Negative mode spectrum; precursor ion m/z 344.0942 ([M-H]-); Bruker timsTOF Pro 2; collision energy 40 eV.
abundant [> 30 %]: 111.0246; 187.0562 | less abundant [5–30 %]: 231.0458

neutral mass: 345.1013
precursor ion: C18H15FNO5-
fragments: 187.0562 C12H8FO-
formula: C18H16FNO5
rdbe: 11
groups: carboxylic acid; amide; benzene ring; morpholine; aryl fluoride
smiles: O=C(O)C1COCCN1C(=O)c1ccc(Oc2cccc(F)c2)cc1
name: 4-[4-(3-fluorophenoxy)benzoyl]morpholine-3-carboxylic acid
